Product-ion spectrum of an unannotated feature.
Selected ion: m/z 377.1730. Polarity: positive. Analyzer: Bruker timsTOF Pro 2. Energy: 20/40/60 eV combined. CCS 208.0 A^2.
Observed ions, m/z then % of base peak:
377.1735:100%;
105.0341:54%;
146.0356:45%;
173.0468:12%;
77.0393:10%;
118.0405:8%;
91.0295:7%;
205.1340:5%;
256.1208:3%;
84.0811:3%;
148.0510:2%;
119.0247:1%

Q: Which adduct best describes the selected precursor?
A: [M+H]+
Q: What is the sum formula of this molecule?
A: C20H20N6O2
Q: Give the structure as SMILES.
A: O=C(NC1CCN(C(=O)c2ccc(-n3cncn3)nc2)CC1)c1ccccc1
